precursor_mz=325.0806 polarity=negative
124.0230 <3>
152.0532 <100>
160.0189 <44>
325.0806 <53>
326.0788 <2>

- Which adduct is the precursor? [M-H]-
- Neutral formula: C13H18N4O2S2
- SMILES: C1CCCc2nc(CCNS(=O)(=O)c3cnn(C)c3)sc21
- Name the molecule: 1-methyl-N-[2-(4,5,6,7-tetrahydro-1,3-benzothiazol-2-yl)ethyl]-1H-pyrazole-4-sulfonamide
- MS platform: Bruker timsTOF Pro 2
- CE: 20 eV
- CCS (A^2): 181.2
